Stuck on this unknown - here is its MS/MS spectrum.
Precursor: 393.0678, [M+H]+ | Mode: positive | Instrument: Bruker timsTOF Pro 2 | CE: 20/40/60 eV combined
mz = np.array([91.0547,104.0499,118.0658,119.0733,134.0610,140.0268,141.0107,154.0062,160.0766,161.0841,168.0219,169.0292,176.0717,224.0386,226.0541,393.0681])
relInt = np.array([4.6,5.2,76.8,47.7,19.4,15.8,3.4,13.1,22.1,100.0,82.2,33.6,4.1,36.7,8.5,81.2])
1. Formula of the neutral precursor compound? C18H17ClN2O4S
2. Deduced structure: CC(=O)N1CCc2cc(S(=O)(=O)N3CCOc4ccc(Cl)cc43)ccc21
